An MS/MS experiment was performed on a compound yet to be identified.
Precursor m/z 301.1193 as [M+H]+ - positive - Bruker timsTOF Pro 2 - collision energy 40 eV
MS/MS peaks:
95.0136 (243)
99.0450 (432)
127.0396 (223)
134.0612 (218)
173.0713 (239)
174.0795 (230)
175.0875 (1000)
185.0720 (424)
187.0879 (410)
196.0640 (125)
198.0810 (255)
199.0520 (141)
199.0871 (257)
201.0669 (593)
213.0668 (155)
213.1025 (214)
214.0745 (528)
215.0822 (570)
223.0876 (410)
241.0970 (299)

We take [M+H]+, so the intact neutral weighs 301.1193 - 1.0073 = 300.1120 Da.
10 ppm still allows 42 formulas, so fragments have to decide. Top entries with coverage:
C9H16N8O2S +1.1 ppm, 94%
C16H16N2O4 +3.4 ppm, 100%
C12H20F3O3P +6.0 ppm, 91%
C10H17N6O3P +6.8 ppm, 100%
C9H13FN8O3 +8.5 ppm, 100%
Tie-break: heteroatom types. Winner C16H16N2O4 (+3.4 ppm, RDBE 10); runner-up C10H17N6O3P needs more element kinds.
Which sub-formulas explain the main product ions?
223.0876 C14H11N2O+, loss of C2H6O3
215.0822 C12H11N2O2+, loss of C4H6O2
214.0745 C12H10N2O2+, loss of C4H7O2
201.0669 C11H9N2O2+, loss of C5H8O2
185.0720 C11H9N2O+, loss of C5H8O3
175.0875 C10H11N2O+, loss of C6H6O3
99.0450 C5H7O2+, loss of C11H10N2O2
With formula C16H16N2O4, the structure that explains the spectrum is c1(NC(=O)C2CC2C(=O)OC)cccc2c(=O)n(C)ccc12.
